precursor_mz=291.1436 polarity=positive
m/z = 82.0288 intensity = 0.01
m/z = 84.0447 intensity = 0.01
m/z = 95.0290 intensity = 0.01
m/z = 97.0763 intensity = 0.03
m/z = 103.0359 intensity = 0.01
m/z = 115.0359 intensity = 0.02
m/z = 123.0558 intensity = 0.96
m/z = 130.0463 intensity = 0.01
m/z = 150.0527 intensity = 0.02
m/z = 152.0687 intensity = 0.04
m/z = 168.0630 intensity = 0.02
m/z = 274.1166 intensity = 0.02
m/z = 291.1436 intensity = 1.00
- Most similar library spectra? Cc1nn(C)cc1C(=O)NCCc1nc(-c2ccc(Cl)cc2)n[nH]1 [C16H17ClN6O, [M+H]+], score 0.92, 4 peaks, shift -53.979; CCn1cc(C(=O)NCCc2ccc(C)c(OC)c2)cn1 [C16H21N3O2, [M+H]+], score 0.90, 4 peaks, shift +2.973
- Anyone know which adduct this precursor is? [M+H]+
- Calc. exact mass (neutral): 290.1354
- From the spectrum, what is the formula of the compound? C12H17F3N4O
- Determine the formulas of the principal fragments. 152.0687 C6H9F3N+; 123.0558 C6H7N2O+
- Proposed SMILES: Cc1cc(C(=O)N2CC(N)CCC2C(F)(F)F)n(C)n1
- Which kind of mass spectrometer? Bruker timsTOF Pro 2
- Which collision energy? stepped 20/40/60 eV
- Collision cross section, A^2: 162.9
